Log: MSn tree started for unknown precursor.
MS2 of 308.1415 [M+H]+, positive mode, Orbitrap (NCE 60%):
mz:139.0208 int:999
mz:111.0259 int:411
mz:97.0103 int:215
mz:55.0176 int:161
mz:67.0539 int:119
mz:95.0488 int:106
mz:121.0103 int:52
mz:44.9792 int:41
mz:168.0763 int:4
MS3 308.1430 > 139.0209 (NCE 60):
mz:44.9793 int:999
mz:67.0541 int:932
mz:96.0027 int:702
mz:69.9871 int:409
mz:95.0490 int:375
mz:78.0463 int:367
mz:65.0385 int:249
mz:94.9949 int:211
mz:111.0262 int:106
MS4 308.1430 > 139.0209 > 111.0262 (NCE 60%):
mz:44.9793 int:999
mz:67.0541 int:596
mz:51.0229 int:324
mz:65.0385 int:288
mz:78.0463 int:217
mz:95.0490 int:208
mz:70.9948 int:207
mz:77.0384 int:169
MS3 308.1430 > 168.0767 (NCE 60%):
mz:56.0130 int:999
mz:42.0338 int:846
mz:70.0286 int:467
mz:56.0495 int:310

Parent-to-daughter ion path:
C15H22N3O2S+ -(C8H15N3O)-> C7H7OS+ -(CO)-> C6H7S+
C15H22N3O2S+ -(C8H12S)-> C7H10N3O2+
MolecularFormula:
C15H21N3O2S
Which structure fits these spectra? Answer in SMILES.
CCc1ccsc1C(=O)N1CCC(N2CCNC2=O)CC1
